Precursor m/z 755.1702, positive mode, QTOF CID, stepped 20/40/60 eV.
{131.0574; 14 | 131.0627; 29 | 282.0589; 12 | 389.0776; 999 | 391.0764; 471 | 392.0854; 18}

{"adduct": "[2M+Na]+", "neutral_mass": "366.0884", "formula": "C19H15ClN4O2", "fragments": "389.0776 C19H15ClN4NaO2+", "smiles": "Cc1onc(-c2ccccc2Cl)c1C(=O)NCc1cn2ccccc2n1", "name": "3-(2-chlorophenyl)-N-({imidazo[1,2-a]pyridin-2-yl}methyl)-5-methyl-1,2-oxazole-4-carboxamide"}
